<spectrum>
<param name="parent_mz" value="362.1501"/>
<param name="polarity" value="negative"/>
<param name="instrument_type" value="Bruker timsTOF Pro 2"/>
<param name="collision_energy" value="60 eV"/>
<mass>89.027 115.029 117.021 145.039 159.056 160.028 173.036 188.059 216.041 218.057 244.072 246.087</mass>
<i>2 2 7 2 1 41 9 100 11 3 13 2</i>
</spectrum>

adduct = [M-H]-
neutral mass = 363.1583
precursor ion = C21H20N3O3-
fragments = 244.072 C12H10N3O3-, 188.059 C10H8N2O2-, 160.028 C8H4N2O2-
formula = C21H21N3O3
rdbe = 13
groups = amide, benzene ring, pyrimidine
smiles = CCn1c(=O)[nH]c2cc(C(=O)N(C)C3CCc4ccccc43)ccc2c1=O
name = N-(2,3-dihydro-1H-inden-1-yl)-3-ethyl-N-methyl-2,4-dioxo-1,2,3,4-tetrahydroquinazoline-7-carboxamide
